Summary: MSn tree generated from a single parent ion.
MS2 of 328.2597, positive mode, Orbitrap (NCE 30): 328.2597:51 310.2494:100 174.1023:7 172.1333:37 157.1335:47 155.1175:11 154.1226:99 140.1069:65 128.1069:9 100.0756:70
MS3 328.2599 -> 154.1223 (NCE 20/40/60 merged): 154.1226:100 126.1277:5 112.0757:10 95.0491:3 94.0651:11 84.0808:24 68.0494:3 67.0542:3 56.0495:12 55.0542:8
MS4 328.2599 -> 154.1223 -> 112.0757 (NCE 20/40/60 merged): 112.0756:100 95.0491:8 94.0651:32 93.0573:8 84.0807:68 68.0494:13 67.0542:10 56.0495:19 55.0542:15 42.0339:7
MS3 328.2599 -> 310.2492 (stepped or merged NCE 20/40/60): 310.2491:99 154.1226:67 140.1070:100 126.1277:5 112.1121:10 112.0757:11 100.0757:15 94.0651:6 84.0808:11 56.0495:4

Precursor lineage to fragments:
C17H34N3O3+ -(C8H18N2O2)-> C9H16NO+ -(C3H6)-> C6H10NO+
C17H34N3O3+ -(H2O)-> C17H32N3O2+
{"adduct": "[M+H]+", "formula": "C17H33N3O3", "smiles": "CC(C)N1CCC(C(=O)NCC(C)(O)CN2CCOCC2)CC1"}
